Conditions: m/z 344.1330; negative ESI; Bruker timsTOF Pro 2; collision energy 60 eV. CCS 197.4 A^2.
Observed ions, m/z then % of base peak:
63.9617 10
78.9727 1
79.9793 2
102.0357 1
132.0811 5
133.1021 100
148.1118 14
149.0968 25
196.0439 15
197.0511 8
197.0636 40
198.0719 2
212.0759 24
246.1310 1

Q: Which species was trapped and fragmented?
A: [M-H]-
Q: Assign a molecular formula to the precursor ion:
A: C19H22NO3S-
Q: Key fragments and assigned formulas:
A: 212.0759 C10H14NO2S-, 197.0636 C10H13O2S-, 197.0511 C9H11NO2S-, 196.0439 C9H10NO2S-, 133.1021 C10H13-, 132.0811 C9H10N-, 63.9617 O2S-
Q: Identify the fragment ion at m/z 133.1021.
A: C10H13-
Q: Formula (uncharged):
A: C19H23NO3S
Q: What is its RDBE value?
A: 9
Q: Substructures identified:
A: alcohol, sulfonamide, benzene ring
Q: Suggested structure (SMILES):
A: c1ccc2c(c1)CC(O)C2NS(=O)(=O)c1ccc(C(C)(C)C)cc1
